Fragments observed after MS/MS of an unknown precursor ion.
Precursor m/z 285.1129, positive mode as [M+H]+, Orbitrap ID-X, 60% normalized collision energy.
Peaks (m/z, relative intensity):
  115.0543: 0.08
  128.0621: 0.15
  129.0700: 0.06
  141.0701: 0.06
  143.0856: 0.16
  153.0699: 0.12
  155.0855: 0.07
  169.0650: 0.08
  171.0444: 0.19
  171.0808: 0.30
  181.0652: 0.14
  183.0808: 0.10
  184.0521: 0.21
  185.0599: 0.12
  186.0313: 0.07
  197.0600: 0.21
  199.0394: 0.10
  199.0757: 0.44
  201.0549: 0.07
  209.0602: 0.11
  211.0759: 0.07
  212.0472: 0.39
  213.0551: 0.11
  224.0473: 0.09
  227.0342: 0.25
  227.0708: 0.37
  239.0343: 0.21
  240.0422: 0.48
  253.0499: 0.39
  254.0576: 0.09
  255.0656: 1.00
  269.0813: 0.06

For [M+H]+ the neutral molecule weighs 285.1129 - 1.0073 = 284.1056.
Exam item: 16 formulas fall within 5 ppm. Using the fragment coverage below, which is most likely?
C10H16N6O2S +0.3 ppm, 77%
C8H18FN4O4P +2.3 ppm, 90%
C17H16O4 +2.7 ppm, 90%
C15H18F2OS +3.5 ppm, 72%
C7H14F2N6O4 +4.1 ppm, 86%
Parsimony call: C17H16O4 (+2.7 ppm, RDBE 10) beats C8H18FN4O4P, which covers the fragments equally but needs more heteroatom kinds.
Major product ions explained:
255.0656 C15H11O4+, loss of C2H6
240.0422 C14H8O4+, loss of C3H9
227.0708 C14H11O3+, loss of C3H6O
213.0551 C13H9O3+, loss of C4H8O
212.0472 C13H8O3+, loss of C4H9O
199.0757 C13H11O2+, loss of C4H6O2
197.0600 C13H9O2+, loss of C4H8O2
181.0652 C13H9O+, loss of C4H8O3
171.0444 C11H7O2+, loss of C6H10O2
Which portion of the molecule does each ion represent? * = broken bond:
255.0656 *C(C)(C)c1c2ccoc2c(OC)c2oc(=O)ccc12
227.0708 *c1c2occc2c(C(*)(C)C)c2ccc(=O)oc12
What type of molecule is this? Coumarins and derivatives / Furanocoumarins
Source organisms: Ruta pinnata
Identified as Benahorin (C17H16O4); SMILES: c1cc(=O)oc2c(OC)c3occc3c(C(C)(C)C=C)c12
